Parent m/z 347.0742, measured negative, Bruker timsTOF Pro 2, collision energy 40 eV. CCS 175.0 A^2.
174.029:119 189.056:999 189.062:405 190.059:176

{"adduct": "[M+HCOO]-", "formula": "C14H13F3O4", "fragments": "189.056 C11H9O3-", "smiles": "CCc1cc(=O)oc2cc(OCC(O)C(F)(F)F)ccc12"}
